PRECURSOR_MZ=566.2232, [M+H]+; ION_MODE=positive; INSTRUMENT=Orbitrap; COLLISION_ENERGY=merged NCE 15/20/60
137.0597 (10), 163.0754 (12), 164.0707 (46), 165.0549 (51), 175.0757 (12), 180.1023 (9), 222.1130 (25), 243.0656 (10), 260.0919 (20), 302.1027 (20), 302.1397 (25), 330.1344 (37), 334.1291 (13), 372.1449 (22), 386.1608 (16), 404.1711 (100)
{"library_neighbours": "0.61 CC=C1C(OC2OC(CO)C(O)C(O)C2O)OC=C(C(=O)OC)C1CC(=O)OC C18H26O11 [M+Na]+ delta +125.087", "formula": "C27H35NO12", "fragments": "404.1711 C21H26NO7+, 330.1344 C18H20NO5+, 302.1397 C17H20NO4+, 165.0549 C9H9O3+, 164.0707 C9H10NO2+", "neutral_losses": "C6H10O5 (an anhydrohexose) to 404.1711", "np_class": "Alkaloids; Tyrosine alkaloids; Terpenoid tetrahydroisoquinoline alkaloids", "smiles": "O1C=C(C(=O)OC)C(CC2c3cc(O)c(O)cc3CCN2C(C)=O)C(C=C)C1OC1OC(CO)C(O)C(O)C1O", "name": "Ipecoside", "main_family": "Rubiaceae"}
